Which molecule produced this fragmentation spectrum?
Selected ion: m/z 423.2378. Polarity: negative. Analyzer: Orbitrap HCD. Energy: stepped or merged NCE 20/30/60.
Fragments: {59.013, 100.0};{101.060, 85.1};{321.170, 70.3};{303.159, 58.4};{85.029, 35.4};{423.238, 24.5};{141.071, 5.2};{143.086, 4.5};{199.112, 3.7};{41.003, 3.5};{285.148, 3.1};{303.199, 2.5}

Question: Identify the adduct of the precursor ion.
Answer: [M-H]-
Question: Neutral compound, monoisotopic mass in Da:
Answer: 424.2461
Question: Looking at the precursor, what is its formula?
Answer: C23H35O7-
Question: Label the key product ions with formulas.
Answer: 321.170 C18H25O5-, 101.060 C5H9O2-, 59.013 C2H3O2-
Question: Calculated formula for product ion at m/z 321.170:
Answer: C18H25O5-
Question: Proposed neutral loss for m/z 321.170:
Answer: C5H10O2
Question: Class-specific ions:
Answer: 59.013 = acetate or sugar cross-ring ion
Question: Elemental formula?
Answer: C23H36O7
Question: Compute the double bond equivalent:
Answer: 6
Question: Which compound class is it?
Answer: Hydroxy acids and derivatives / Medium-chain hydroxy acids and derivatives
Question: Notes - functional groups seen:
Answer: carboxylic acid; ester; alcohol
Question: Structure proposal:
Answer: OC1C=C2C=CC(C)C(CCC(O)CC(O)CC(=O)O)C2C(OC(=O)C(C)CC)C1
Question: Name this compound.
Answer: pravastatin
